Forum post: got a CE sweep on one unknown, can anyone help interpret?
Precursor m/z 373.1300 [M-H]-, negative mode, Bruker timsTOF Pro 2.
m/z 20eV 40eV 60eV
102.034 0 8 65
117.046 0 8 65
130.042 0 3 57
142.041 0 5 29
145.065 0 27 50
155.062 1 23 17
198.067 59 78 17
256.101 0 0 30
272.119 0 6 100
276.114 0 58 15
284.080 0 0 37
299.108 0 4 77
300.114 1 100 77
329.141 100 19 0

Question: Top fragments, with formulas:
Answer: 329.141 C20H17N4O-, 300.114 C19H14N3O-
Question: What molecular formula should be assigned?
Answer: C21H18N4O3
Question: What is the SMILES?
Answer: CCc1ccc(-c2nn3c(CCC(=O)O)nc4ccccc4c3nc2=O)cc1
